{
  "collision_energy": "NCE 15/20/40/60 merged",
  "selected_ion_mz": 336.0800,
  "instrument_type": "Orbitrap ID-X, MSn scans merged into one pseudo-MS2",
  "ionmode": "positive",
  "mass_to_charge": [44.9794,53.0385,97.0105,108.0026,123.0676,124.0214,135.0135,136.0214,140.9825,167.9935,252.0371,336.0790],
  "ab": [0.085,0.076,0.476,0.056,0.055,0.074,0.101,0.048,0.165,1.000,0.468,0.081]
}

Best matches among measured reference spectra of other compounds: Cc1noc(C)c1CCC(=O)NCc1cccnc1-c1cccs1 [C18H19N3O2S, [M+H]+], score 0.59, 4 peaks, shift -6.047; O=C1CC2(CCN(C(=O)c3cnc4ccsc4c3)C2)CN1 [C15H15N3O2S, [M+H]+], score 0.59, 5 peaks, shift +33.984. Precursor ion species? [M+H]+. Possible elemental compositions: C11H13N9S2 (-2.4 ppm), C13H16F3N3S2 (-3.1 ppm), C11H16ClFN5O2P (+3.9 ppm), C20H14ClNO2 (+4.2 ppm); 44 CHNOPSFCl formulas within 5 ppm. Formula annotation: C11H13N9S2. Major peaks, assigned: 252.0371 C9H10N5S2+; 167.9935 C7H6NS2+; 135.0135 C7H5NS+; 124.0214 C6H6NS+; 44.9794 CHS+. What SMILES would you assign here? Cn1nnnc1SCc1cccc(CSc2nnnn2C)n1. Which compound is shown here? 2,6-bis{[(1-methyl-1H-tetraazol-5-yl)sulfanyl]methyl}pyridine.
